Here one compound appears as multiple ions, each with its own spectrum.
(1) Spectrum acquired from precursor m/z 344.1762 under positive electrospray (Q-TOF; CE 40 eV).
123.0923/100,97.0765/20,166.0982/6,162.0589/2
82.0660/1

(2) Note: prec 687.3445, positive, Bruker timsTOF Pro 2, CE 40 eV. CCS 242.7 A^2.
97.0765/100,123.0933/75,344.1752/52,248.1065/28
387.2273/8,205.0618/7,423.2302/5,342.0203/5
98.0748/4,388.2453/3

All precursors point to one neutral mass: 343.1689 from 344.1762 as [M+H]+; 343.1686 from 687.3445 as [2M+H]+.
formula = C14H25N5O3S
fragments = from the [2M+H]+ precursor, 344.1752 C14H26N5O3S+; 248.1065 C9H18N3O3S+; 123.0933 C7H11N2+; 97.0765 C5H9N2+
smiles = c1nn(C)c(C)c1C(C)NC(=O)NC1CCN(S(C)(=O)=O)CC1
name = 3-[1-(1,5-dimethyl-1H-pyrazol-4-yl)ethyl]-1-(1-methanesulfonylpiperidin-4-yl)urea
